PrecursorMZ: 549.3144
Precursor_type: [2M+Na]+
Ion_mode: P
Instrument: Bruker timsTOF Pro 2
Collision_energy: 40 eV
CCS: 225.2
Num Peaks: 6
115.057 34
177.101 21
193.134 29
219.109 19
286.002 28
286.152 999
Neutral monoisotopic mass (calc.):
263.1634
Composition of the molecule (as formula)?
C14H21N3O2
Enter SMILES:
O=C(NC1CCCC1N1CCC(O)C1)c1ccc[nH]1
